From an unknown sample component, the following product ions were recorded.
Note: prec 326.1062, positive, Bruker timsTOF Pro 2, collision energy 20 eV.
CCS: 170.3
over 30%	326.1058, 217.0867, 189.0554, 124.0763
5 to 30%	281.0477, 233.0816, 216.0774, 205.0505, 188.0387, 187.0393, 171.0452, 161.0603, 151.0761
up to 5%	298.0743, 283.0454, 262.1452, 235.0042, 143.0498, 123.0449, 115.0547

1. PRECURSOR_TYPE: [M+H]+
2. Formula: C15H19NO5S
3. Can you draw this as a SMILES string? CCOc1ccccc1OCc1ccc(S(=O)(=O)N(C)C)o1
